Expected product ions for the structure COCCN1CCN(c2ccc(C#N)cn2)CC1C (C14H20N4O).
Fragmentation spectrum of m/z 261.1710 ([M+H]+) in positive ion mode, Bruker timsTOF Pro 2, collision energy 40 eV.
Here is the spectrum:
Small peaks [0-5%]:
170.072,157.064,121.040,172.088,84.082,156.057
Mid-size peaks [5-30%]:
144.057,158.073,160.088,119.061,120.057,132.057,171.079,130.041,102.092
Big peaks [30-100%]:
186.104,146.072,103.030
